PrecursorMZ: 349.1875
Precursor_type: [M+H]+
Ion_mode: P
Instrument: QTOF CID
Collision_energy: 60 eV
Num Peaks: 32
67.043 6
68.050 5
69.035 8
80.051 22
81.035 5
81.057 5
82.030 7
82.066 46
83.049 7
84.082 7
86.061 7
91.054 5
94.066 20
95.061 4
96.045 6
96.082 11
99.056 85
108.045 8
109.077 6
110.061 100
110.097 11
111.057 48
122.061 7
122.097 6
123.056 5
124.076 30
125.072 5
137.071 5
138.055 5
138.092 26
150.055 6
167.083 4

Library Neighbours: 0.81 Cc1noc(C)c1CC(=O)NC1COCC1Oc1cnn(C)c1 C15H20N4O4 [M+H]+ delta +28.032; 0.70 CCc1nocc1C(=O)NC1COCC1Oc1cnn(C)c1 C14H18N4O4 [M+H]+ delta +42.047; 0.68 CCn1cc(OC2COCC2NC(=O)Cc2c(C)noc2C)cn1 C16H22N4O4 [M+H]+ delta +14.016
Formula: C17H24N4O4
Precursor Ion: C17H25N4O4+
Groups: amide, pyrazole
Smiles: c1c(OC2COCC2NC(=O)Cc2c(CC)noc2CC)cnn1C
